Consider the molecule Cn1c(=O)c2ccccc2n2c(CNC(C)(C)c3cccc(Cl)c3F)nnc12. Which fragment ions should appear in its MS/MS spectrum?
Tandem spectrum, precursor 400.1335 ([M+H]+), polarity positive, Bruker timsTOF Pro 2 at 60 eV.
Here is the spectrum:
89.0393 (2), 90.0347 (2), 104.0264 (2), 107.0301 (2), 116.0503 (21), 130.0298 (9), 130.0657 (5), 132.0453 (12), 143.0064 (100), 144.0450 (47), 145.0419 (19), 155.0608 (3), 158.0615 (4), 159.0561 (9), 171.0373 (8), 184.0633 (2), 185.0715 (15), 186.0537 (8), 201.0776 (93), 213.0779 (27)
CCS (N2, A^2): 188.3
